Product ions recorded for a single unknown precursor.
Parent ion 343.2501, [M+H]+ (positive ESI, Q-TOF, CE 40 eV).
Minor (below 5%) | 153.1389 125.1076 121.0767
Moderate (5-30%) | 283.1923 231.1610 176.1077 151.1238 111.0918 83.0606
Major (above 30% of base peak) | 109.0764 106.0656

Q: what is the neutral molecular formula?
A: C20H30N4O
Q: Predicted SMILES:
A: CCCC(=O)Nc1ccc(CNC(C)c2cnn(C(C)C)c2C)cc1
Q: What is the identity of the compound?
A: N-{4-[({1-[5-methyl-1-(propan-2-yl)-1H-pyrazol-4-yl]ethyl}amino)methyl]phenyl}butanamide
